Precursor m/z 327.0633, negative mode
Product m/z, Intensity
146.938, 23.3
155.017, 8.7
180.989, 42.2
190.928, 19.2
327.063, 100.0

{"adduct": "[M-H]-", "candidate_formulas": "C17H16N2OS2 (+0.5 ppm), C14H17FN2O2S2 (-3.0 ppm), C12H8F4N6O (+3.1 ppm), C11H14Cl2N8 (-3.9 ppm); 43 CHNOPSFCl formulas within 5 ppm", "formula": "C17H16N2OS2", "smiles": "Cc1ccc(CC(=O)Nc2nc(-c3cccs3)cs2)c(C)c1", "instrument": "Orbitrap ID-X", "collision_energy": "20% (normalized)"}
